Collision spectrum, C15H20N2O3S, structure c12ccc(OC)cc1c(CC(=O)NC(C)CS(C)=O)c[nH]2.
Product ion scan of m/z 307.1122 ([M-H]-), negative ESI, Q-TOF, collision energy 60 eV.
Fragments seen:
m/z:
144.0456 145.0532 171.0678
rel_int:
1000 83 88
label:
[C9H6NO-] [C9H7NO-] [C11H9NO-]
CCS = 191.6
